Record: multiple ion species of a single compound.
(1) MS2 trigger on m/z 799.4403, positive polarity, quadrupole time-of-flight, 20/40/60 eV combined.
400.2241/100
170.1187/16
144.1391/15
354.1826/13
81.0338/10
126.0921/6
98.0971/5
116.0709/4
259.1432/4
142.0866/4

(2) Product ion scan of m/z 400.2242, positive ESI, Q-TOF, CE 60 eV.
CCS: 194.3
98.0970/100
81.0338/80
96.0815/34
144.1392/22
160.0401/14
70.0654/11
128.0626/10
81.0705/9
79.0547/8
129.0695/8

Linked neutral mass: 399.2165 from 799.4403 as [2M+H]+, 399.2169 from 400.2242 as [M+H]+
MolecularFormula:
C22H29N3O4
Assign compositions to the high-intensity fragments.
from the [M+H]+ precursor, 160.0401 C9H6NO2+, 144.1392 C8H18NO+, 98.0970 C6H12N+, 96.0815 C6H10N+, 81.0338 C5H5O+
SMILES:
CCOCC1CCCN(C(=O)NCc2cccc(C(=O)NCc3ccco3)c2)C1
